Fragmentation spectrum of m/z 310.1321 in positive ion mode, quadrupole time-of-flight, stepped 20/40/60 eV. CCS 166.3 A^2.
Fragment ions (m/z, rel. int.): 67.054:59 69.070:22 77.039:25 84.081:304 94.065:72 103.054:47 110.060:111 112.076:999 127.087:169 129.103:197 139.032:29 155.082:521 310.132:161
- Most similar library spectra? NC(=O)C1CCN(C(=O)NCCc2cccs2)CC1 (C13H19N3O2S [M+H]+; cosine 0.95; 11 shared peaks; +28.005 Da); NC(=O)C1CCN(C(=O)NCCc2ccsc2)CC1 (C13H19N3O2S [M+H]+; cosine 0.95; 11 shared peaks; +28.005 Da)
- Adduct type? [M+H]+
- What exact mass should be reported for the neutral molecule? 309.1244
- Which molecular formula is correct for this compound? C15H20ClN3O2
- Assign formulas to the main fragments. 155.082 C7H11N2O2+; 129.103 C6H13N2O+; 127.087 C6H11N2O+; 112.076 C6H10NO+; 84.081 C5H10N+
- Neutral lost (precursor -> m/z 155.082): C8H10ClN
- Proposed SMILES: NC(=O)C1CCN(C(=O)NCCc2ccccc2Cl)CC1
